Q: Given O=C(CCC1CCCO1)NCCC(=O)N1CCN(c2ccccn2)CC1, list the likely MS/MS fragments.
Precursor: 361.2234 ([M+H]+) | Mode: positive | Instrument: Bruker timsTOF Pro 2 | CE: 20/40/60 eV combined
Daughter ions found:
361.2239:100
164.1187:95
127.0757:75
198.1132:59
121.0765:52
218.1295:37
85.0283:30
81.0698:19
147.0921:18
235.1558:16
109.0650:10
156.1023:9
79.0545:7
126.0913:4
180.1022:4
81.0334:3
78.0335:3
138.0923:2
206.1296:2
98.0605:2
Collision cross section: 177.8
